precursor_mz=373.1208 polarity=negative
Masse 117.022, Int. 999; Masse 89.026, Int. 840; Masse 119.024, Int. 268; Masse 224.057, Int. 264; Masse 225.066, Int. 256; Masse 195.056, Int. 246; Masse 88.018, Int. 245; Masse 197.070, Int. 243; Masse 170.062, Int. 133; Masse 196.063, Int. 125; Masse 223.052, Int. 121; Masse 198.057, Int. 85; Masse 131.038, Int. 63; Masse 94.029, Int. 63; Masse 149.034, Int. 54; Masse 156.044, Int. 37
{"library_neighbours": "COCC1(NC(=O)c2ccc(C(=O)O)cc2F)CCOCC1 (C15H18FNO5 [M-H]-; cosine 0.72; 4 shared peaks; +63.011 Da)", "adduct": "[M-H]-", "candidate_formulas": "C13H27ClN2O6S (+0.6 ppm), C19H19FN2O5 (+0.7 ppm), C15H24ClN4O3P (+1.7 ppm), C10H18F4N8OS (+5.4 ppm); 119 CHNOPSFCl formulas within 10 ppm", "formula": "C19H19FN2O5", "fragments": "225.066 C13H9N2O2-, 198.057 C9H9FNO3-, 197.070 C12H9N2O-, 170.062 C8H9FNO2-, 131.038 C8H5NO-, 119.024 C6H3N2O-, 117.022 C7H3NO-, 88.018 C6H2N-", "smiles": "O=C(O)c1ccc(C(=O)NCc2ccnc(OC3CCOCC3)c2)c(F)c1", "instrument": "Bruker timsTOF Pro 2", "collision_energy": "60 eV", "ccs": "231.0"}
